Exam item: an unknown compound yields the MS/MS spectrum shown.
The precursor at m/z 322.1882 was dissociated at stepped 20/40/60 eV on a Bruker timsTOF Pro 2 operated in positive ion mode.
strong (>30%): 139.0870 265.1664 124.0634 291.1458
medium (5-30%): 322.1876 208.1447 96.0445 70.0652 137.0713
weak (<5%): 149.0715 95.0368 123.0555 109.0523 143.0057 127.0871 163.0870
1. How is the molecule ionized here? [M+H]+
2. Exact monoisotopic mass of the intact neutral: 321.1801
3. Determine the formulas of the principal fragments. 291.1458 C14H19N4O3+; 265.1664 C13H21N4O2+; 139.0870 C7H11N2O+
4. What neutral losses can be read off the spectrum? CH5N (methylamine) to 291.1458
5. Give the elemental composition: C15H23N5O3
6. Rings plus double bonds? 7
7. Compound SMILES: CNC(=O)NCC(=O)N1CCC(Oc2cccnc2N(C)C)C1
